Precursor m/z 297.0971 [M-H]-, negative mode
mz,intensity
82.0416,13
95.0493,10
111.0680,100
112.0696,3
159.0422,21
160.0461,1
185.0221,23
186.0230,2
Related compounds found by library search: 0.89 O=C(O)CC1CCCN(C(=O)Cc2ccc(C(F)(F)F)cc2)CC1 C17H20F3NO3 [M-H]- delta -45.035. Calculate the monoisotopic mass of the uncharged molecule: 298.1041. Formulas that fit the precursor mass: C13H13F3N4O (+0.8 ppm), C9H20FN4O2PS (+5.1 ppm), C18H18O2S (+5.5 ppm); 38 CHNOPSFCl formulas within 10 ppm. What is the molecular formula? C13H13F3N4O. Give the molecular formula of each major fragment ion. 185.0221 C9H4F3O-, 159.0422 C8H6F3-, 111.0680 C4H7N4-. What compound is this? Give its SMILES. FC(F)(F)c1cccc(CC(=O)NCc2n[nH]c(C)n2)c1. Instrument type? Bruker timsTOF Pro 2. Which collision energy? 40 eV. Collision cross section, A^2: 171.4.
